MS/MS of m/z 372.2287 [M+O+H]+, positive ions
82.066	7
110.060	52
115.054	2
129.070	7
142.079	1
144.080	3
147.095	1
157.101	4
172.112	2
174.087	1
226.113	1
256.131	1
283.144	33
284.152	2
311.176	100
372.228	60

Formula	C21H29N3O2
Fragments	311.176 C19H23N2O2+, 283.144 C17H19N2O2+, 129.070 C10H9+, 110.060 C6H8NO+, 82.066 C5H8N+
Smiles	CN(C)CCN1CC(C(=O)N2Cc3ccccc3C3(CCC3)C2)CC1=O
Instrument	Bruker timsTOF Pro 2
Collision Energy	20/40/60 eV combined
Ccs	193.7
